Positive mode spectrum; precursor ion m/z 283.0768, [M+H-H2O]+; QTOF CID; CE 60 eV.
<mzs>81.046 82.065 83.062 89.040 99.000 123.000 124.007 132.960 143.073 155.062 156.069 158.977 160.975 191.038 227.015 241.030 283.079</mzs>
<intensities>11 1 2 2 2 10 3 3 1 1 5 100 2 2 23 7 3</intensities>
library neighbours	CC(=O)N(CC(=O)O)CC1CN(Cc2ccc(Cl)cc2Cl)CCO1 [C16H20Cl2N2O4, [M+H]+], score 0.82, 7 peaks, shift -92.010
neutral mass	300.0796
candidate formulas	C14H18Cl2N2O (+1.6 ppm), C10H19ClFN2O3P (-1.7 ppm), C12H16F4O2S (-2.1 ppm), C12H17ClN4OS (-3.6 ppm), C11H18ClFO6 (+8.3 ppm); 58 CHNOPSFCl formulas within 10 ppm
formula	C14H18Cl2N2O
fragments	241.030 C11H11Cl2N2+; 227.015 C10H9Cl2N2+; 158.977 C7H5Cl2+; 123.000 C7H4Cl+; 81.046 C4H5N2+
smiles	C1CCN(C(=O)Cc2c(Cl)cccc2Cl)C(CN)C1
